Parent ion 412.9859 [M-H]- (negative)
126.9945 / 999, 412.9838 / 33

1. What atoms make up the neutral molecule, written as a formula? C16H15ClN2O3S3
2. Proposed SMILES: CSc1nc2ccc(S(=O)(=O)NCCOc3ccc(Cl)cc3)cc2s1
3. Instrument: Orbitrap ID-X
4. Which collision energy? 15% (normalized)
